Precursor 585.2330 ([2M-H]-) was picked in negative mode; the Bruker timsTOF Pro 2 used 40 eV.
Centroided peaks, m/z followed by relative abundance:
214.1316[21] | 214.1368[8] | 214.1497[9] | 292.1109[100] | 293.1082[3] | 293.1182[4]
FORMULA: C14H19N3O2S
